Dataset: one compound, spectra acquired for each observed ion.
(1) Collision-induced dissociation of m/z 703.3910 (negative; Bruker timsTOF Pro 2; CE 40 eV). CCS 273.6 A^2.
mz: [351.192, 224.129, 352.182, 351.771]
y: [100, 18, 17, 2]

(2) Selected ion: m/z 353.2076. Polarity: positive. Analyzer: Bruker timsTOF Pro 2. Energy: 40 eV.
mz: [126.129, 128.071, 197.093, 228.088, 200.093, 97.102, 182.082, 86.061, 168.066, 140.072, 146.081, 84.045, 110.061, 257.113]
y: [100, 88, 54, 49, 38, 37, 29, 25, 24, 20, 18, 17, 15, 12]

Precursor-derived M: 352.1991 from 703.3910 as [2M-H]-; 352.2003 from 353.2076 as [M+H]+.
Which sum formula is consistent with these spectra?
C18H28N2O5
Fragment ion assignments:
from the [2M-H]- precursor, 351.192 C18H27N2O5-; 224.129 C12H18NO3-
Report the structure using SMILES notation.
CC1CCC(N2CC(C(=O)N3CCOC(CC(=O)O)C3)CC2=O)CC1
